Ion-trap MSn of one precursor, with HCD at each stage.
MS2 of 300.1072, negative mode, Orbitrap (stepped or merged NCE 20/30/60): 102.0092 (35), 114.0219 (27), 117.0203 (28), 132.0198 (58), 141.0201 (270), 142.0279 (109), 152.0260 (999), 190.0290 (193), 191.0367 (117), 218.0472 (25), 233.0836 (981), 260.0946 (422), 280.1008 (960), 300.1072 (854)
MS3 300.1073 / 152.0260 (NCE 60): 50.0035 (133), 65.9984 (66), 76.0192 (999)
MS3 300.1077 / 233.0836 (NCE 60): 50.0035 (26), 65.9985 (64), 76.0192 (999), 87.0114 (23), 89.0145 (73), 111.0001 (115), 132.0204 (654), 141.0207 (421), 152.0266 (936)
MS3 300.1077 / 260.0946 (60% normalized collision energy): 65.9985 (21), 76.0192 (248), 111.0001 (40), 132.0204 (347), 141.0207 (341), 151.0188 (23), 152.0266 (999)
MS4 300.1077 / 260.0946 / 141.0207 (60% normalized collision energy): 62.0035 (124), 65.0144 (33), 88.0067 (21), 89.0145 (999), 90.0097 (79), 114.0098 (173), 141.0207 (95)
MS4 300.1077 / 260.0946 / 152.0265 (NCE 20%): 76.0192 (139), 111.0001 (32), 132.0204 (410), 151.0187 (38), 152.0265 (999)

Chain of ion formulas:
C12H13F3N5O-, minus C6H10F2N2 gives C6H3FN3O-
C12H13F3N5O-, minus F2H2 gives C12H11FN5O-, minus C6H8N2 gives C6H3FN3O-
Question: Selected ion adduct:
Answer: [M-H]-
Question: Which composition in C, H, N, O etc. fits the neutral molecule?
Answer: C12H14F3N5O
Question: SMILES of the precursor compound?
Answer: Cc1[nH]nc(C(F)(F)F)c1C(=O)Nc1cnn(C(C)C)c1
